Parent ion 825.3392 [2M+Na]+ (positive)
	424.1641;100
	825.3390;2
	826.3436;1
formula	C24H23N3O3
precursor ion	C48H46N6NaO6+
instrument	Bruker timsTOF Pro 2
collision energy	stepped 20/40/60 eV
ccs	284.6
